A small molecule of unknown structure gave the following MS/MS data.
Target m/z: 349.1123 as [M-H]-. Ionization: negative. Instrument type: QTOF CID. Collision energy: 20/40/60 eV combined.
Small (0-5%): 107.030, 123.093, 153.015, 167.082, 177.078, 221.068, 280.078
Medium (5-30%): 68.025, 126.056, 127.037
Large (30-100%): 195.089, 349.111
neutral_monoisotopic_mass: 350.1190
What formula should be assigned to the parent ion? C16H15F2N4O3-
Fragment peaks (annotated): 280.078 C14H12F2NO3-, 195.089 C8H11N4O2-, 127.037 C7H5F2-, 126.056 C6H8NO2-, 68.025 C2H2N3-
Propose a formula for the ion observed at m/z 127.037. C7H5F2-
The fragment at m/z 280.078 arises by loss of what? C2H3N3
Which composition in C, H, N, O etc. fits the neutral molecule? C16H16F2N4O3
What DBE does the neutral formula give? 10
Substructures: carboxylic acid, amide, benzene ring, aryl fluoride
Give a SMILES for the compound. O=C(Cc1cccc(F)c1F)NC1CC(C(=O)O)CC1n1ccnn1
